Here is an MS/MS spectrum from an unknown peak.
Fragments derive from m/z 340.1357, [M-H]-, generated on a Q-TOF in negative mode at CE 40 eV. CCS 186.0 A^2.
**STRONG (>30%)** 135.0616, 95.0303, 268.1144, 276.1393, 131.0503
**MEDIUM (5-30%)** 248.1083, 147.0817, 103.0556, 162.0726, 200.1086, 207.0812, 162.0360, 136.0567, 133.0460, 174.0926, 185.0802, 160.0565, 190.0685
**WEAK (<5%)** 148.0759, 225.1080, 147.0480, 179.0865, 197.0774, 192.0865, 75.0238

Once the [M-H]- adduct is accounted for, M = 340.1357 + 1.0073 = 341.1430 Da.
Only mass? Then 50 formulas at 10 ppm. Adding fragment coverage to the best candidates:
C20H20FNO3 +0.7 ppm, 98%
C13H20FN7OS -1.3 ppm, 100%
C14H21FN5O2P +3.8 ppm, 98%
C13H17F2N7O2 +5.3 ppm, 100%
C18H17F2N5 -6.5 ppm, 98%
Fragment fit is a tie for C20H20FNO3 and C13H17F2N7O2. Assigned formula C20H20FNO3 (+0.7 ppm, RDBE 11).
Fragment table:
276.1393 C19H18NO-, loss of CHFO2
268.1144 C17H15FNO-, loss of C3H4O2
248.1083 C17H14NO-, loss of C3H5FO2
200.1086 C13H14NO-, loss of C7H5FO2
162.0726 C10H9FN-, loss of C10H10O3
135.0616 C9H8F-, loss of C11H11NO3
131.0503 C9H7O-, loss of C11H12FNO2
103.0556 C8H7-, loss of C12H12FNO3
95.0303 C6H4F-, loss of C14H15NO3
Annotated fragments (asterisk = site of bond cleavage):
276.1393 *c1ccc(CCC(=O)N2CCCC2c2cccc(*)c2)cc1
162.0726 *N1CCCC1c1cccc(F)c1
135.0616 *CCC(*)c1cccc(F)c1
103.0556 *CCc1ccc(*)cc1
What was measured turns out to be O=C(O)c1ccc(CCC(=O)N2CCCC2c2cccc(F)c2)cc1, i.e. C20H20FNO3.
